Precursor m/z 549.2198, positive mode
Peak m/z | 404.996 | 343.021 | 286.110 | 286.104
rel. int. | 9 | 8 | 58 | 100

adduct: [2M+Na]+
formula: C14H17NO4
instrument: Bruker timsTOF Pro 2
collision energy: 40 eV
ccs: 215.6
